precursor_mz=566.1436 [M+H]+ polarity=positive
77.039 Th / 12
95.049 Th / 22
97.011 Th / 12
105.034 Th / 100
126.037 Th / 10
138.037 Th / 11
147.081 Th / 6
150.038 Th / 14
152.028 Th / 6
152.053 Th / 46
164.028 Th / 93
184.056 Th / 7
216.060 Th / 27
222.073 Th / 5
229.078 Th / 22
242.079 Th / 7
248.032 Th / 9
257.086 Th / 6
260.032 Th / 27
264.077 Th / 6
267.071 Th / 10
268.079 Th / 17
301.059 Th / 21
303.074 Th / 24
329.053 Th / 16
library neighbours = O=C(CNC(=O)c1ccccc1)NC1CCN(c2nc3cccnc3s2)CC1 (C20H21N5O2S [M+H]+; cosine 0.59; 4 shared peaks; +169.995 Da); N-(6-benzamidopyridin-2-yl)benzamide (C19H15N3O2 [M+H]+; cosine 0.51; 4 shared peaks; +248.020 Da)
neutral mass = 565.1355
formula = C29H23N7O2S2
fragments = 329.053 C15H13N4OS2+, 303.074 C14H15N4S2+, 301.059 C14H13N4S2+, 216.060 C11H10N3S+, 164.028 C7H6N3S+, 152.053 C8H10NS+, 150.038 C8H8NS+, 105.034 C7H5O+
smiles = O=C(c1ccccc1)c1ccc2nc(NC(=O)c3csc(C4CCN(c5ncnc6ccsc56)CC4)n3)[nH]c2c1
instrument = Orbitrap ID-X
collision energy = NCE 60
